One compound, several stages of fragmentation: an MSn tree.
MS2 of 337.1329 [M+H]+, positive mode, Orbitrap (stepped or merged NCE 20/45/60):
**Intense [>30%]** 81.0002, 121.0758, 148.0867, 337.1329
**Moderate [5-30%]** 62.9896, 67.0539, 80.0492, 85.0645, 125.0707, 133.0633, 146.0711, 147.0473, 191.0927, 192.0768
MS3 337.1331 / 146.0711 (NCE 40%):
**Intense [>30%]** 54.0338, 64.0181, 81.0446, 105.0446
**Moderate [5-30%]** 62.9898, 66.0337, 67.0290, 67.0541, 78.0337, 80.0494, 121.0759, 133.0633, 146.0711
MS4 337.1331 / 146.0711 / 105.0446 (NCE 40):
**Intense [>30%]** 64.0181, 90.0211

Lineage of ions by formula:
C15H21N4O3S+, minus C7H13NO3S gives C8H8N3+, minus C2H3N gives C6H5N2+
1. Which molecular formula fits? C15H20N4O3S
2. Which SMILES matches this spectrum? Cc1cc(C(=O)NC(C)C2(S(C)(=O)=O)CC2)n2nc(C)cc2n1
